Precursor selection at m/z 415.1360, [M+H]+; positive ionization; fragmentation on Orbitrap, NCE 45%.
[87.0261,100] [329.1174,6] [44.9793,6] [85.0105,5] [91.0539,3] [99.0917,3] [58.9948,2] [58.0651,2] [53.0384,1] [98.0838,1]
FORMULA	C18H26N2O5S2
PRECURSOR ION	C18H27N2O5S2+
FRAGMENTS	329.1174 C14H21N2O5S+; 91.0539 C7H7+; 87.0261 C4H7S+; 85.0105 C4H5S+; 44.9793 CHS+
SMILES	C1CCN(C2CCSC2)CCN1S(=O)(=O)c1cc(C(=O)OC)ccc1OC
